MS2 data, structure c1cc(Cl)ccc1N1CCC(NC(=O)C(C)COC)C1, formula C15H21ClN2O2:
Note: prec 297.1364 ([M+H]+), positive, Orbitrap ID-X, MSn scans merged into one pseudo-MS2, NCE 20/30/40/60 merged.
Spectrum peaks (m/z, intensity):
mz = [180.0575, 138.0105, 75.0229, 197.0840, 139.0057, 129.0101, 73.0645, 297.1373, 110.9996, 45.0334, 117.0572, 113.0958];
intensity = [1000, 722, 680, 449, 389, 367, 256, 235, 129, 109, 93, 78];
